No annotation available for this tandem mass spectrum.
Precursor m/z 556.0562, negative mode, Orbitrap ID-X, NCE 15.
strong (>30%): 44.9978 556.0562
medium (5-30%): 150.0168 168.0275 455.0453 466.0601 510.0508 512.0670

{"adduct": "[M+HCOO]-", "formula": "C19H18ClF4N3O5S", "name": "Tiafenacil", "smiles": "COC(=O)CCNC(=O)C(C)Sc1cc(-n2c(=O)cc(C(F)(F)F)n(C)c2=O)c(F)cc1Cl"}
